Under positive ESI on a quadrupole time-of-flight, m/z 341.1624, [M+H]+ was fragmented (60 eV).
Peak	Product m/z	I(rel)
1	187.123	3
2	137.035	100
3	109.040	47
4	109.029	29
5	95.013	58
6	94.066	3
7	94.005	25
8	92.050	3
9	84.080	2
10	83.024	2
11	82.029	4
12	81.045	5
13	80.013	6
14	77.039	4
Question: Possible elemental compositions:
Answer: C14H26ClFN2O4 (-4.1 ppm), C18H20N4O3 (+4.7 ppm), C16H30Cl2O3 (-6.1 ppm); 47 CHNOPSFCl formulas within 10 ppm
Question: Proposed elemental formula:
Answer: C18H20N4O3
Question: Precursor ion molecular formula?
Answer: C18H21N4O3+
Question: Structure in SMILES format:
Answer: Cn1nc(C(=O)N2CCCC(C(=O)Nc3ccccc3)C2)ccc1=O
Question: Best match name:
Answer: 1-(1-methyl-6-oxo-1,6-dihydropyridazine-3-carbonyl)-N-phenylpiperidine-3-carboxamide
